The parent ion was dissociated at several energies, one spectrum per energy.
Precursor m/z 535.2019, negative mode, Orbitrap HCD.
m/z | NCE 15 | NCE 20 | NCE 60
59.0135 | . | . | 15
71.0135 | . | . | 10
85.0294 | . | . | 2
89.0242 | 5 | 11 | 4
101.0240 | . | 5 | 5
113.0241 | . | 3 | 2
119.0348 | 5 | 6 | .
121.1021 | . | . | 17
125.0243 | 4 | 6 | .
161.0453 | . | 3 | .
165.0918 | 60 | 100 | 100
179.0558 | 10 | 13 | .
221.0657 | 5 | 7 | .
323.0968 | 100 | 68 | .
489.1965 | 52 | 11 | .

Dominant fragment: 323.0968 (C12H19O10-) at low energy, 165.0918 (C10H13O2-) at high energy.
Adduct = [M+HCOO]-
Fragments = 489.1965 C22H33O12-, 323.0968 C12H19O10-, 179.0558 C6H11O6-, 165.0918 C10H13O2-, 121.1021 C9H13-, 89.0242 C3H5O3-, 71.0135 C3H3O2-, 59.0135 C2H3O2-
Formula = C22H34O12
Smiles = CC1=C(C(=O)OC2OC(COC3OC(CO)C(O)C(O)C3O)C(O)C(O)C2O)C(C)(C)CC=C1
Name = jasminoside R
